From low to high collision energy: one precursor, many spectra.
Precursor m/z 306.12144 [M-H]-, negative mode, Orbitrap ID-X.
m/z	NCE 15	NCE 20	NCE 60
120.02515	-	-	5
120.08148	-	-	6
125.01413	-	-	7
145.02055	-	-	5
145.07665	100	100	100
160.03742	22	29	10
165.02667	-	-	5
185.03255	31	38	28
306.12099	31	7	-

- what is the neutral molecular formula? C16H16F3N3
- Structure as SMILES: Cc1cc(C)cc(NC(N)=Nc2ccccc2C(F)(F)F)c1
- What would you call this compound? 1A-116
